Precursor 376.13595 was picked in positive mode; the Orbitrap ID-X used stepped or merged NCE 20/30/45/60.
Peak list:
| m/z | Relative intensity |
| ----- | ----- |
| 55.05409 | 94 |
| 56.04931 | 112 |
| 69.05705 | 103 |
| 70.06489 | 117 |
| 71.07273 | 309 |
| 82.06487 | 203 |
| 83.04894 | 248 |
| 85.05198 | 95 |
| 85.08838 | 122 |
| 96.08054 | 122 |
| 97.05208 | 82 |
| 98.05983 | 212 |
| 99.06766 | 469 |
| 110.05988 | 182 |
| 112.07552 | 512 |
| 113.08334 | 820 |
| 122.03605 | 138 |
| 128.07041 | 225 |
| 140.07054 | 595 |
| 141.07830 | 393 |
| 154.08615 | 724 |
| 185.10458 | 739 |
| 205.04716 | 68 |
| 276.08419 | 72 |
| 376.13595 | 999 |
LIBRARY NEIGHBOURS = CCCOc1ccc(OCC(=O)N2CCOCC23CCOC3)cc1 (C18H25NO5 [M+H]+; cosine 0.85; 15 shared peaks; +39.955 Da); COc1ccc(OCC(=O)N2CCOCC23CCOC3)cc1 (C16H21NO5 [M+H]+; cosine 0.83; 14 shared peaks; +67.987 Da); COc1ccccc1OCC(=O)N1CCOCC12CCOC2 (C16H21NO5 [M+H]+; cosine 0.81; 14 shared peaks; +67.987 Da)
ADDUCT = [M+H]+
CANDIDATE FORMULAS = C11H22FN3O10 (-0.7 ppm), C13H27FNO6PS (+1.6 ppm), C17H20F3NO5 (-1.8 ppm), C12H26NO10P (-2.0 ppm), C14H30ClNO4S2 (-4.8 ppm); 49 CHNOPSFCl formulas within 5 ppm
FORMULA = C17H20F3NO5
RDBE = 7
GROUPS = amide; benzene ring; morpholine; trifluoromethyl
SMILES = O=C(COc1ccccc1OCC(F)(F)F)N1CCOCC12CCOC2
